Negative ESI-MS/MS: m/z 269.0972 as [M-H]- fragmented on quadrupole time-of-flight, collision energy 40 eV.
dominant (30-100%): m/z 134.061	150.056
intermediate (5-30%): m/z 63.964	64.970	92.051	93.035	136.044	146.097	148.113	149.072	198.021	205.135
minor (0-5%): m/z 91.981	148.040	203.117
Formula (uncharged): C12H18N2O3S. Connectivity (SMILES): CNC(=O)c1ccc(S(=O)(=O)NCC(C)C)cc1. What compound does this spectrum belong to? N-methyl-4-[(2-methylpropyl)sulfamoyl]benzamide.
